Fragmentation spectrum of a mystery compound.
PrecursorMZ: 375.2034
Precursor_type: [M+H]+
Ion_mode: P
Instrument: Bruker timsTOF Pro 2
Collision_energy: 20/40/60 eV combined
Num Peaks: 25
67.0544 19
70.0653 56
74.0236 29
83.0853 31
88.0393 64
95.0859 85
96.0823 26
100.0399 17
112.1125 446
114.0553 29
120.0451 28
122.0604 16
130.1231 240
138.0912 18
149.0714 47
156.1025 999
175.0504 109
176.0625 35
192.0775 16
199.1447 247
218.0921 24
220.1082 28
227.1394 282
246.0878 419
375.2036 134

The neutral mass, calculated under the [M+H]+ assumption, is 375.2034 - 1.0073 = 374.1961 Da.
Within 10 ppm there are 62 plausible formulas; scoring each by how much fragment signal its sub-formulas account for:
C10H28FN8O4P +1.6 ppm, 91%
C19H26N4O4 +1.9 ppm, 96%
C14H27ClN8O2 +4.2 ppm, 93%
Of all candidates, C19H26N4O4 explains the product ions best (+1.9 ppm, RDBE 9).
Top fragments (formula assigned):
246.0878 C12H12N3O3+, loss of C7H15NO
199.1447 C10H19N2O2+, loss of C9H8N2O2
175.0504 C9H7N2O2+, loss of C10H20N2O2
156.1025 C8H14NO2+, loss of C11H13N3O2
149.0714 C8H9N2O+, loss of C11H18N2O3
130.1231 C7H16NO+, loss of C12H11N3O3
112.1125 C7H14N+, loss of C12H13N3O4
95.0859 C7H11+, loss of C12H16N4O4
70.0653 C4H8N+, loss of C15H19N3O4
Portions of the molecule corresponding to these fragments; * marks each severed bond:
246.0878 *C(=O)NC(C)c1nc(-c2ccccc2OC)no1
199.1447 *C(C)NC(=O)N1CCC(C(C)O)CC1
175.0504 *c1nc(-c2ccccc2OC)no1
156.1025 *C(=O)N1CCC(C(C)O)CC1
Answer: C19H26N4O4, COc1ccccc1-c1noc(C(C)NC(=O)N2CCC(C(C)O)CC2)n1
